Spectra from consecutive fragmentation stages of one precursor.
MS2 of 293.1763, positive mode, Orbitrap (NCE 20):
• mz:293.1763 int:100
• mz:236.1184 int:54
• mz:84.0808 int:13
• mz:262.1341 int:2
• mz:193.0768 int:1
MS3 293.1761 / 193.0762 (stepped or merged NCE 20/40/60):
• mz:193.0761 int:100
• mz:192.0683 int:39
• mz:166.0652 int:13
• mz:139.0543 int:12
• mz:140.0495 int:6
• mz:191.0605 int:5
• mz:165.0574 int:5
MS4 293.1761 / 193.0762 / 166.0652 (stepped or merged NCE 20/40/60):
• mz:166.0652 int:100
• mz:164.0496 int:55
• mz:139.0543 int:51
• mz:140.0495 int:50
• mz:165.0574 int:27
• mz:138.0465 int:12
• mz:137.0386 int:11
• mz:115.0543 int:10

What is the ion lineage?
C18H21N4+, minus C5H12N2 gives C13H9N2+, minus CHN gives C12H8N+
1. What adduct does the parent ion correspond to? [M+H]+
2. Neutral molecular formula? C18H20N4
3. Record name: Deschloroclozapine
4. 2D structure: CN1CCN(C2=Nc3ccccc3Nc3ccccc32)CC1
